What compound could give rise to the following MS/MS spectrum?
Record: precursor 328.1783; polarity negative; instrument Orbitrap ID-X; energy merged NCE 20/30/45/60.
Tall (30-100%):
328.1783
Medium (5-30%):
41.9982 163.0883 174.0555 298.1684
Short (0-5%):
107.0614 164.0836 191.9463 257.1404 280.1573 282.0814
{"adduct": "[M-H]-", "formula": "C17H23N5O2", "groups": "amide, pyridine, pyrazole", "smiles": "Cc1c(C2OCCC2NC(=O)c2ccnc(N(C)C)c2)cnn1C"}
